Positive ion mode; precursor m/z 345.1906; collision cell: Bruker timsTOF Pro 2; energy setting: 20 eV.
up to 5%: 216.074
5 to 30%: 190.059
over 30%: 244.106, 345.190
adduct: [M+H]+
formula: C16H23F3N4O
smiles: Cc1cc(C(F)(F)F)nc(N2CCC(NC3CCOCC3)CC2)n1
